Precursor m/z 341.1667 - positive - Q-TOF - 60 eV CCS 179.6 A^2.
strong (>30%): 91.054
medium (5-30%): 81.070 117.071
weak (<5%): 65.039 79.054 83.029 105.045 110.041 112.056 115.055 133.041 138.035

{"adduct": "[M+H]+", "fragments": "110.041 C6H5FN+, 91.054 C7H7+, 81.070 C6H9+", "formula": "C20H21FN2O2", "smiles": "NC(=O)c1cc(NC(=O)C2CCCC2Cc2ccccc2)ccc1F"}
